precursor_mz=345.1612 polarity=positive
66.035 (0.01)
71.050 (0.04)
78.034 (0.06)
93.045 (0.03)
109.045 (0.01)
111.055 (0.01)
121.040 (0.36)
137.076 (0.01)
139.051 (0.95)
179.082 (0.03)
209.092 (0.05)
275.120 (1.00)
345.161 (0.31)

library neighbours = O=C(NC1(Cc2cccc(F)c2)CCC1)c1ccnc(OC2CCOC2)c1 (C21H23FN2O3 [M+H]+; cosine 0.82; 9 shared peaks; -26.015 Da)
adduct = [M+H-2H2O]+
formula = C22H24N2O4
smiles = Cc1ccccc1C(CC(=O)O)NC(=O)CCN1C(=O)CCc2ccccc21
instrument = Bruker timsTOF Pro 2
collision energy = 20/40/60 eV combined
ccs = 190.1
